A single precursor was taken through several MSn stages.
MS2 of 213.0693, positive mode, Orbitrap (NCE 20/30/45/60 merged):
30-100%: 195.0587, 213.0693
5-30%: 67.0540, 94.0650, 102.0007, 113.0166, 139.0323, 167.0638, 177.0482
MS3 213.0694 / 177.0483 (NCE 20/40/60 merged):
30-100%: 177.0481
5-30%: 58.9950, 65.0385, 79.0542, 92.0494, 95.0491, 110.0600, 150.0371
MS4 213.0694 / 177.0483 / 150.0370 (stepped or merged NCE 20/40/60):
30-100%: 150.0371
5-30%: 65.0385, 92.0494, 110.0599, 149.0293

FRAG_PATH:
C9H13N2O2S+, minus H4O2 gives C9H9N2S+, minus CHN gives C8H8NS+
Determine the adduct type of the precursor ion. [M+H]+
What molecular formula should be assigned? C9H12N2O2S
Known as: 1-(thiazol-2-yl)piperidine-3-carboxylic acid
Identify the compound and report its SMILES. O=C(O)C1CCCN(c2nccs2)C1
